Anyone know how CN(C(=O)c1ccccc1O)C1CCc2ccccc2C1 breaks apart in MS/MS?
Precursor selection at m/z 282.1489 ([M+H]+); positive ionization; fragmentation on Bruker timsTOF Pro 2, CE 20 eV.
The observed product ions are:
dominant (over 30%)	131.0862 / 152.0713 / 282.1495
intermediate (5 to 30%)	121.0289
minor (up to 5%)	134.0606 / 162.1283
Ion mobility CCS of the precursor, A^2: 167.1
